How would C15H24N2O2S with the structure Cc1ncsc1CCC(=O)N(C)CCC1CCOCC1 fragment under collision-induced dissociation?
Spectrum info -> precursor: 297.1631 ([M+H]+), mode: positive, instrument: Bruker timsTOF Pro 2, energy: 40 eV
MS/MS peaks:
Big peaks, >30%:
112.0220 [C5H6NS+]; 154.0325 [C7H8NOS+]; 113.0965 [C7H13O+]
Mid-size peaks, 5-30%:
144.1388 [C8H18NO+]; 126.0376 [C6H8NS+]; 95.0859 [C7H11+]
Small peaks, <5%:
83.0858 [C6H11+]; 110.0606 [C6H8NO+]; 85.0113; 185.0744 [C8H13N2OS+]; 297.1643 [C15H25N2O2S+]; 69.0706 [C5H9+]
